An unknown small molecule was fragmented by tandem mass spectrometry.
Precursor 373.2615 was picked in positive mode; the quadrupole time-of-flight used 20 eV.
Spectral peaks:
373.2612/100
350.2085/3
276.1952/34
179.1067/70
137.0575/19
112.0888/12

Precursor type [M+H]+; M(neutral) = 373.2615 - 1.0073 = 372.2542 Da.
23 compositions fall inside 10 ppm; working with C21H32N4O2 (+4.6 ppm; RDBE 8).
Given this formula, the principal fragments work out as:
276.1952 C17H26NO2+, loss of C4H7N3
179.1067 C11H15O2+, loss of C10H18N4
112.0888 C5H10N3+, loss of C16H23NO2
This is 3-[(3,5-dimethyl-1H-1,2,4-triazol-1-yl)methyl]-1-[(4-methoxy-3-propoxyphenyl)methyl]piperidine (C21H32N4O2): CCCOc1cc(CN2CCCC(Cn3nc(C)nc3C)C2)ccc1OC
